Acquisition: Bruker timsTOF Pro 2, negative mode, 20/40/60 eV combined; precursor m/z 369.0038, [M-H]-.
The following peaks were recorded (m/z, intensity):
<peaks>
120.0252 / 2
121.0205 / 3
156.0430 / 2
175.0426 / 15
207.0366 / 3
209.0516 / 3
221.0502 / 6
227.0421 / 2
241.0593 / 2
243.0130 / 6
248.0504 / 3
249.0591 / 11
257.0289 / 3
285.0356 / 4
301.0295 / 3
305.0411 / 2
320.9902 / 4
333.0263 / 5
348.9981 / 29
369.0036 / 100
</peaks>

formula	C14H9ClF2N4O2S
smiles	O=S(=O)(Nc1cc(-c2nc[nH]n2)ccc1F)c1c(F)cccc1Cl
